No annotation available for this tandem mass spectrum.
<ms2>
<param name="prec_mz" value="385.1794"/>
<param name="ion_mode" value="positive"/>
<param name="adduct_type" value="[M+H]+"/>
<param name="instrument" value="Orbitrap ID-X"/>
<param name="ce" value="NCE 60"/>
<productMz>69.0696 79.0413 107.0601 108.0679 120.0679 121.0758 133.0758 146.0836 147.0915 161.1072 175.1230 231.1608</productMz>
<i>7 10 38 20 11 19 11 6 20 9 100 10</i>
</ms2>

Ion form [M+H]+; neutral M computed as 385.1794 - 1.0073 = 384.1721.
Formula: C19H24N6OS, -2.9 ppm, RDBE 11 (one of 46 candidates at 5 ppm).
Fragment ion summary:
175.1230 C11H15N2+, loss of C8H10N4OS
147.0915 C9H11N2+, loss of C10H14N4OS
133.0758 C8H9N2+, loss of C11H16N4OS
121.0758 C7H9N2+, loss of C12H16N4OS
120.0679 C7H8N2+, loss of C12H17N4OS
108.0679 C6H8N2+, loss of C13H17N4OS
107.0601 C6H7N2+, loss of C13H18N4OS
Suggested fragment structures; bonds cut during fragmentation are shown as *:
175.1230 *CC1CCN(c2ccncc2)CC1
147.0915 *CCN(CC*)c1ccncc1
Result: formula C19H24N6OS, SMILES CCc1cc(=O)n2nc(N(C)CC3CCN(c4ccncc4)CC3)sc2n1
